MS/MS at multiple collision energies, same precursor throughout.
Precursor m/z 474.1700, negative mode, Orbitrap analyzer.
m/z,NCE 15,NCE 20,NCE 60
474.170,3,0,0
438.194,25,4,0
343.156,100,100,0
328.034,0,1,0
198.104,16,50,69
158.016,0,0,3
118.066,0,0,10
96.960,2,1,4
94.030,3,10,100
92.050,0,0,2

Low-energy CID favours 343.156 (C21H19N4O-), whereas high-energy CID favours 94.030 (C5H4NO-).
ADDUCT	[M+Cl]-
FRAGMENTS	438.194 C26H24N5O2-, 343.156 C21H19N4O-, 198.104 C12H12N3-, 94.030 C5H4NO-
FORMULA	C26H25N5O2
SMILES	O=C(Nc1cc(C2CC2)nn1-c1ccccc1)NC(Cn1ccccc1=O)c1ccccc1
NAME	3-(3-cyclopropyl-1-phenyl-1H-pyrazol-5-yl)-1-[2-(2-oxo-1,2-dihydropyridin-1-yl)-1-phenylethyl]urea
